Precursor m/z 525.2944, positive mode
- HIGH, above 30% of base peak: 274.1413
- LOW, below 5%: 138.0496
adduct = [2M+Na]+
neutral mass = 251.1521
formula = C14H21NO3
fragments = 274.1413 C14H21NNaO3+
smiles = CC1CCC(=CC(=O)N2CCC(C(=O)O)C2)CC1
instrument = Bruker timsTOF Pro 2
collision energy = 40 eV
ccs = 233.0
